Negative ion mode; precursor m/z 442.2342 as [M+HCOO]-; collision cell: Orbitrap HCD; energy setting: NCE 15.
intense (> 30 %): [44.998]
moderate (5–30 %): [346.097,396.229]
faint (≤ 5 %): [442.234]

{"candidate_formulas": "C18H32ClN7O (+0.8 ppm), C21H33F2N3S (-0.8 ppm), C23H31N3O3 (-1.4 ppm), C14H33FN7O3P (-1.7 ppm); 23 CHNOPSFCl formulas within 5 ppm", "formula": "C23H31N3O3", "fragments": "396.229 C23H30N3O3-", "neutral_losses": "CH2O2 (formic acid from the adduct) to 396.229", "groups": "amide; benzene ring; morpholine; imidazole", "smiles": "c1ccc2c(c1)nc(C1CCCCC1)n2CC(=O)N1CCOC2(CCOCC2)C1"}
